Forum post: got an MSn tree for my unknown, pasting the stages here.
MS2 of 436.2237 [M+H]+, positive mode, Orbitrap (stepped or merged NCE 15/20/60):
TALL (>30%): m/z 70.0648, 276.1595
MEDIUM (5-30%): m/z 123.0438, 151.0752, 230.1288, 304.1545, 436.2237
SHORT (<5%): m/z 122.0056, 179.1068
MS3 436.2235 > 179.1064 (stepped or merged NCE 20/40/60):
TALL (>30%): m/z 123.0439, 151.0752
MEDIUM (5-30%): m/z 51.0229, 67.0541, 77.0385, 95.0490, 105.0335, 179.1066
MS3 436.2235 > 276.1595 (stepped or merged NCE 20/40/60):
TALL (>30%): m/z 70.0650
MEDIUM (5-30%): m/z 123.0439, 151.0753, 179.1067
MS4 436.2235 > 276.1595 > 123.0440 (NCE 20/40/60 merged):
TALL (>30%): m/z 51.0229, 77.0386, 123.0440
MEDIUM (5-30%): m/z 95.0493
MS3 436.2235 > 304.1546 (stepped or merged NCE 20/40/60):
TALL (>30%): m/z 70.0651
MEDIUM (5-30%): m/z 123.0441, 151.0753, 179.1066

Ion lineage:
C25H30N3O4+ -(C14H15N3O2)-> C11H15O2+
C25H30N3O4+ -(C9H8N2O)-> C16H22NO3+
formula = C25H29N3O4
smiles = CCOc1ccc(CC(=O)N2CCCC2c2nc(-c3ccccc3C)no2)cc1OCC
name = 2-(3,4-DIETHOXYPHENYL)-1-{2-[3-(2-METHYLPHENYL)-1,2,4-OXADIAZOL-5-YL]PYRROLIDIN-1-YL}ETHAN-1-ONE
